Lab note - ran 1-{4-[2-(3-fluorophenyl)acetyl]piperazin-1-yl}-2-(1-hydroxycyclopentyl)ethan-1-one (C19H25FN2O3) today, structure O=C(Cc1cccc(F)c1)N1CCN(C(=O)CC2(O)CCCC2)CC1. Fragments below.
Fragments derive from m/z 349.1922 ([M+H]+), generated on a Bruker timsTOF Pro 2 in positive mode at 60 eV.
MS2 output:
MZ,Relative [%],assignment
70.0660,4,C4H8N+
79.0544,7,C6H7+
81.0701,13,C6H9+
83.0296,10,
85.0768,2,C4H9N2+
87.0919,30,C4H11N2+
109.0452,100,C7H6F+
113.0713,10,C5H9N2O+
CCS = 181.8
